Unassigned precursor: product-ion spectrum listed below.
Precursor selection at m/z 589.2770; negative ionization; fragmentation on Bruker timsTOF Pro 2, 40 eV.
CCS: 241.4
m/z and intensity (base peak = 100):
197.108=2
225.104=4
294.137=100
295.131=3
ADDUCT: [2M-H]-
FORMULA: C16H17N5O
SMILES: O=C(c1c[nH]nn1)N1CCCCC1c1cc2ccccc2[nH]1
